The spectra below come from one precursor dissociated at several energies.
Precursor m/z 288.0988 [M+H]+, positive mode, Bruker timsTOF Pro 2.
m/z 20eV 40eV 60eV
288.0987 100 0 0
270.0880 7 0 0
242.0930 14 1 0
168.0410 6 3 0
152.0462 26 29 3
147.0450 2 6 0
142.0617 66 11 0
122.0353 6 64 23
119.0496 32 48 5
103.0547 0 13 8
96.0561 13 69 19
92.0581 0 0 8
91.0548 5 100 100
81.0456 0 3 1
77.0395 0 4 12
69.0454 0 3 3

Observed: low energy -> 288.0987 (C14H14N3O4+) base peak; high energy -> 91.0548 (C7H7+) base peak.
1. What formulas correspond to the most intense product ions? 242.0930 C13H12N3O2+; 152.0462 C6H6N3O2+; 142.0617 C5H8N3O2+; 122.0353 C5H4N3O+; 119.0496 C8H7O+; 103.0547 C8H7+; 96.0561 C4H6N3+; 91.0548 C7H7+
2. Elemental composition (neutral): C14H13N3O4
3. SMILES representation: O=C(O)Cn1ccc(NC(=O)C2Cc3ccccc3O2)n1
